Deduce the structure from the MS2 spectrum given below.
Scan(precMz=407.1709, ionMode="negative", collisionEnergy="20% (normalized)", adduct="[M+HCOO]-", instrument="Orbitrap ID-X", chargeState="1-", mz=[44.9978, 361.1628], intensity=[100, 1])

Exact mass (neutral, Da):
362.1729
Identify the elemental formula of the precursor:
C21H27O8-
Interpreted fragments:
44.9978 CHO2-
Assignment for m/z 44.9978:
CHO2-
Formula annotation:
C20H26O6
Origin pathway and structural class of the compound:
Terpenoids; Diterpenoids; Colensane and Clerodane diterpenoids
What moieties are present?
lactone; alcohol; furan
Any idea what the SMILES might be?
CC1CC(O)C23COC2(CO)CCCC3C12CC(c1ccoc1)OC2=O
What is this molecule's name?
Montanin d
List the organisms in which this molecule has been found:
Teucrium montbretii, Teucrium resupinatum, Teucrium montanum and others
